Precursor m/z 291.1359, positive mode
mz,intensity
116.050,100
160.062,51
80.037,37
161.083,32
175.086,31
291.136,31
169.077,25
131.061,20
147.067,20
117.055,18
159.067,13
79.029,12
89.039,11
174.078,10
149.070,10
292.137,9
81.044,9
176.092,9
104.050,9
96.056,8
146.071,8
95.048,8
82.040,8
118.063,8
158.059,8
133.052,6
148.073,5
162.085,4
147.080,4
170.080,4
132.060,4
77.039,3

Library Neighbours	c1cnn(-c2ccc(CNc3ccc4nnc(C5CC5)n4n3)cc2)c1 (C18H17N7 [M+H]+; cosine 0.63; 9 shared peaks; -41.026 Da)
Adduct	[M+H]+
Neutral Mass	290.1280
Candidate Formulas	C14H23ClO4 (+0.5 ppm), C9H20F2N2O6 (-1.1 ppm), C16H14N6 (+2.2 ppm), C10H21F3N2O2S (+3.6 ppm), C10H16F2N6O2 (-5.7 ppm); 28 CHNOPSFCl formulas within 10 ppm
Formula	C16H14N6
Fragments	161.083 C8H9N4+; 160.062 C7H6N5+; 116.050 C8H6N+
Groups	nitrile; benzene ring
Smiles	N#Cc1ccc(CNc2ccc3nnc(C4CC4)n3n2)cc1
Instrument	Bruker timsTOF Pro 2
Collision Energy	40 eV
Ccs	175.2
